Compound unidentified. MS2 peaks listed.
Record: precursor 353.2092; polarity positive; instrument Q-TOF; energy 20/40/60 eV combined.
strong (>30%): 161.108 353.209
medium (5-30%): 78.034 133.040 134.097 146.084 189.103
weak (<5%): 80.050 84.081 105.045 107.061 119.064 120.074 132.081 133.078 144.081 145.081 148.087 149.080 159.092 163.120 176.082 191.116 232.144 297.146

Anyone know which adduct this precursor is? [M+H]+
Monoisotopic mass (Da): 352.2012
Fragmentation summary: 189.103 C11H13N2O+, 161.108 C10H13N2+, 133.040 C7H5N2O+
State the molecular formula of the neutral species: C19H24N6O
Note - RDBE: 11
Predicted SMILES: CC1CCN(c2cc(C(=O)N3CCN(c4cnccn4)CC3)ccn2)C1
